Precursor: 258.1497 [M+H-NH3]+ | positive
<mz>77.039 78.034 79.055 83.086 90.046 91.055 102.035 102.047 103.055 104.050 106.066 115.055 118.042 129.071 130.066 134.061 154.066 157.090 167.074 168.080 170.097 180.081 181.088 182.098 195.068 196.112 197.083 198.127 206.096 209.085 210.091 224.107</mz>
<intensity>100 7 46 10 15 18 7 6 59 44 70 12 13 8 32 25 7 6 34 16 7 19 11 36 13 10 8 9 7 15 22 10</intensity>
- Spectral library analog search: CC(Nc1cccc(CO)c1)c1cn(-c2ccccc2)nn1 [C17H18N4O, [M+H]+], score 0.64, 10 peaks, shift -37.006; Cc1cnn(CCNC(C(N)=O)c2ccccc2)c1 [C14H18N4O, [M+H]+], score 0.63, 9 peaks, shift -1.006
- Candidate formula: C16H22N2O2
- Precursor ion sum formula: C16H20NO2+
- Tentative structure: CC(C)(CC(=O)Nc1cccc(C)c1C(N)=O)C1CC1
- MS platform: Bruker timsTOF Pro 2
- Which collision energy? 60 eV
